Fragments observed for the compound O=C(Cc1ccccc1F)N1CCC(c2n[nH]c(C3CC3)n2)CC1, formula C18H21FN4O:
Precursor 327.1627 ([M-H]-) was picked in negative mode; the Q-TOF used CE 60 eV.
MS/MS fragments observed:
109.0459 7
121.0649 13
134.0728 77
147.0805 27
148.0899 2
160.0881 12
161.0817 7
189.1143 36
191.1304 100
Collision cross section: 186.7
